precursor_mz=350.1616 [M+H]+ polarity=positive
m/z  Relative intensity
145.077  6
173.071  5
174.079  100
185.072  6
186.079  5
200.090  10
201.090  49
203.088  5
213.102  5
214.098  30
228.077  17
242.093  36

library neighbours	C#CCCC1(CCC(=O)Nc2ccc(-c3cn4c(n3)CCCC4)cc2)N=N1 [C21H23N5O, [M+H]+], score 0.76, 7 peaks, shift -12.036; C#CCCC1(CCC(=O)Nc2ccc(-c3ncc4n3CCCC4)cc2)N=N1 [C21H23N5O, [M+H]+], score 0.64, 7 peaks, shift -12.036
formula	C19H19N5O2
fragments	242.093 C13H12N3O2+; 228.077 C12H10N3O2+; 214.098 C12H12N3O+; 185.072 C11H9N2O+; 173.071 C10H9N2O+; 145.077 C9H9N2+
groups	amide; benzene ring; pyrimidine; alkyne
smiles	C#CCCC1(CCC(=O)Nc2ccc3nc4n(c(=O)c3c2)CCC4)N=N1
name	3-[3-(but-3-yn-1-yl)-3H-diazirin-3-yl]-N-{9-oxo-1H,2H,3H,9H-pyrrolo[2,1-b]quinazolin-7-yl}propanamide
instrument	Bruker timsTOF Pro 2
collision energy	60 eV
ccs	190.8
